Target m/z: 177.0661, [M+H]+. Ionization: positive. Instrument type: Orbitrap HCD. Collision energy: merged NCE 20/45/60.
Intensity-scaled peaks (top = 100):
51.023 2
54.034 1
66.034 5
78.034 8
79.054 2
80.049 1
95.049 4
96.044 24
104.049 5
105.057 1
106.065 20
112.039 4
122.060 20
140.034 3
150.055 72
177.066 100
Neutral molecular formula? C9H8N2O2
Give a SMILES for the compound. Cc1ncn2ccc(C(=O)O)cc12
